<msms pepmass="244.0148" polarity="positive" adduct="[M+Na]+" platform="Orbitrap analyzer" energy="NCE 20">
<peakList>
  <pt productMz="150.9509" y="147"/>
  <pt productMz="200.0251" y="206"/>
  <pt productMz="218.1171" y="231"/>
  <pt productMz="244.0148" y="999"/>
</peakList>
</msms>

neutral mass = 221.0259
candidate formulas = C6H11ClF3NS (+1.3 ppm), C9H7N3O2S (-1.4 ppm), C7HF2N7 (-2.6 ppm), C6H5F2N3O4 (+3.5 ppm); 8 CHNOPSFCl formulas within 5 ppm
formula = C9H7N3O2S
fragments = 200.0251 C8H7N3NaS+
groups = carboxylic acid, pyridine, thiazole
smiles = O=C(O)c1csc(Nc2ccccn2)n1
